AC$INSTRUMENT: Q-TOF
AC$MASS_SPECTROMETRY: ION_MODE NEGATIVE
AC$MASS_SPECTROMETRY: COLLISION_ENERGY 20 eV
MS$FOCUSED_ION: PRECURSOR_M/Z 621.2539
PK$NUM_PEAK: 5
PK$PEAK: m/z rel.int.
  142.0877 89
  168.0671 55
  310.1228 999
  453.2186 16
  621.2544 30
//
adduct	[2M-H]-
neutral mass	311.1304
formula	C14H21N3O3S
precursor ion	C28H41N6O6S2-
groups	carboxylic acid; urea; thiazole
smiles	CCc1nc(NC(=O)NC2CCC(C(=O)O)CC2)sc1C
